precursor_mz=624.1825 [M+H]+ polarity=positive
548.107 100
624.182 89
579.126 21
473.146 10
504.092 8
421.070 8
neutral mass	623.1762
candidate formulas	C29H27F2N7O5S (-1.6 ppm), C18H32F2N7O13P (-1.9 ppm), C23H38Cl2F6NO5P (-2.7 ppm); 424 CHNOPSFCl formulas within 5 ppm
formula	C29H27F2N7O5S
class	Benzenoids > Benzene and substituted derivatives > N-phenylureas
groups	methoxy; tertiary amine; urea; benzene ring; thiophene; pyrimidine; aryl fluoride
smiles	CONC(=O)Nc1ccc(-c2sc3c(c2CN(C)C)c(=O)n(-c2ccc(OC)nn2)c(=O)n3Cc2c(F)cccc2F)cc1
name	Relugolix
instrument	Orbitrap ID-X
collision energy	NCE 20%
